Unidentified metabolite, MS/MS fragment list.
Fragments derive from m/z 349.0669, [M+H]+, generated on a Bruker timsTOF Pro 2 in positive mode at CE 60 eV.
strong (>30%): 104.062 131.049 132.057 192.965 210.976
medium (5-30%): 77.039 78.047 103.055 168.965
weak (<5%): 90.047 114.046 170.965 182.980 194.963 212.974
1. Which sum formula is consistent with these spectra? C15H17BrN4O
2. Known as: 5-(5-bromo-2-ethylbenzoyl)-4H,5H,6H,7H,8H-[1,2,3]triazolo[1,5-a][1,4]diazepine
3. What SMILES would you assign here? CCc1ccc(Br)cc1C(=O)N1CCCn2nncc2C1
